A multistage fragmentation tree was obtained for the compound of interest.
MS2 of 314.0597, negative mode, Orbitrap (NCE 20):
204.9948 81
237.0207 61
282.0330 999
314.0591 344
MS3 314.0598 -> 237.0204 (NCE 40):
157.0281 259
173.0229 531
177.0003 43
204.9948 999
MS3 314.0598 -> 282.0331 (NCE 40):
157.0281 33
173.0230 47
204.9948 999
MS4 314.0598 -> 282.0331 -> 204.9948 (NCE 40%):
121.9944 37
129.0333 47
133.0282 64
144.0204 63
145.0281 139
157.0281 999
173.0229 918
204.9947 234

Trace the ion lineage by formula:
C15H12N3O3S- -(C6H5)-> C9H7N3O3S-
C15H12N3O3S- -(CH4O)-> C14H8N3O2S- -(C6H5)-> C8H3N3O2S-
Adduct: [M-H]-
Formula: C15H13N3O3S
Class: Organoheterocyclic compounds > Benzimidazoles
Smiles: COC(=O)Nc1nc2ccc([S+]([O-])c3ccccc3)cc2[nH]1
